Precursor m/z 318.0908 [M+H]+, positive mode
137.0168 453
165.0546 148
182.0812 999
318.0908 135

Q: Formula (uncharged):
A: C15H15N3O3S
Q: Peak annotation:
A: 182.0812 C9H12NO3+; 165.0546 C9H9O3+; 137.0168 C6H5N2S+
Q: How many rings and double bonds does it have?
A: 10
Q: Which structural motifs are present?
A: amide, methoxy, benzene ring, pyridine
Q: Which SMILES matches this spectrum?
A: COc1cccc(OC)c1C(=O)NC(=S)Nc1cccnc1
Q: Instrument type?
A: Orbitrap ID-X
Q: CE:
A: 15% (normalized)
